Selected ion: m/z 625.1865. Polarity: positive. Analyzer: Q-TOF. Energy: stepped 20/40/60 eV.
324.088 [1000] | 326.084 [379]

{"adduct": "[2M+Na]+", "formula": "C16H16ClN3O", "precursor_ion": "C32H32Cl2N6NaO2+"}
